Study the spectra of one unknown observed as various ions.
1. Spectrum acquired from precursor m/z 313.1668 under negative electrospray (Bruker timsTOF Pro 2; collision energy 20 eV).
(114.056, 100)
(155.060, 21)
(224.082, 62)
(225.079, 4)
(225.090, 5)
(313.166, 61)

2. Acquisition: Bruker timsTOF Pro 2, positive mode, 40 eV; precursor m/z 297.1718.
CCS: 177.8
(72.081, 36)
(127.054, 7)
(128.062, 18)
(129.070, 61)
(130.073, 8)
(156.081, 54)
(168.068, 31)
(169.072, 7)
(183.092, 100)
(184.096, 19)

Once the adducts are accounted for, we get 314.1741 from 313.1668 as [M-H]-; 314.1751 from 297.1718 as [M+H-H2O]+.
1. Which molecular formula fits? C17H22N4O2
2. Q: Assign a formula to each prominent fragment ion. from the [M-H]- precursor, 225.079 C12H9N4O-, 224.082 C13H10N3O-, 155.060 C10H7N2-, 114.056 C5H8NO2-
3. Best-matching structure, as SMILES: CC(NC(=O)NCC(C)(C)O)c1ccc(-c2cncnc2)cc1
4. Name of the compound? 3-(2-hydroxy-2-methylpropyl)-1-{1-[4-(pyrimidin-5-yl)phenyl]ethyl}urea
